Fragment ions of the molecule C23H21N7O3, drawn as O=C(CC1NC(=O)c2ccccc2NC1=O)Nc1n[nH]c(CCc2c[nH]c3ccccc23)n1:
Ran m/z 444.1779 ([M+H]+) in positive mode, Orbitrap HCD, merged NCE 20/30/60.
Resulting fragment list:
<mass>228.1244 130.0652 148.0393 175.0503 217.0609 99.0665 444.1778 120.0444</mass>
<int>999 471 361 335 264 157 133 105</int>
<ann>"C12H14N5+" "C9H8N+" "C8H6NO2+" "C9H7N2O2+" "C11H9N2O3+" "C3H7N4+" "C23H22N7O3+" "C7H6NO+"</ann>
